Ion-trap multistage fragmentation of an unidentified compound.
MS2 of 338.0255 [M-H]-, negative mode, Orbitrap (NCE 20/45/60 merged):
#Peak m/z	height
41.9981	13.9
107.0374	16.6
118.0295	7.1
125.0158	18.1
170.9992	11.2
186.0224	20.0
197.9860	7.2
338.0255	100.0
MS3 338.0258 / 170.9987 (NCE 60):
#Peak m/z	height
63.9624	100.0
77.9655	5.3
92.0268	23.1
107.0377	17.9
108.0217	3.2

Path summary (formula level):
C15H13ClNO4S-, minus C9H8ClO gives C6H5NO3S-
1. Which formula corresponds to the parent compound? C15H14ClNO4S
2. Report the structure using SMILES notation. C(=O)(Cc1ccc(Cl)cc1)NS(=O)(=O)c1ccc(OC)cc1
